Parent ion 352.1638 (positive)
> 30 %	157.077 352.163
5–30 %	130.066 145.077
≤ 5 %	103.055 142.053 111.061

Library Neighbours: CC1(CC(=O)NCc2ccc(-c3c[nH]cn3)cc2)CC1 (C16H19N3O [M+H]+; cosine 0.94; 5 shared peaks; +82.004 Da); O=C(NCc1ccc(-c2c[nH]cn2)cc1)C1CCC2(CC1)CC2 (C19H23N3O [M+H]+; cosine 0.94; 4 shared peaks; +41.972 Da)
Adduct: [M+H]+
Neutral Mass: 351.1558
Candidate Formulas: C13H18FN9O2 (-0.6 ppm), C18H20F3N3O (+1.9 ppm), C16H17N9O (+2.6 ppm), C17H25ClF3NO (-3.3 ppm); 52 CHNOPSFCl formulas within 10 ppm
Formula: C18H20F3N3O
Precursor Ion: C18H21F3N3O+
Smiles: C1(C(=O)NCc2ccc(-c3c[nH]cn3)cc2)CCC(C(F)(F)F)CC1
Instrument: Bruker timsTOF Pro 2
Collision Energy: 20/40/60 eV combined
Ccs: 198.1
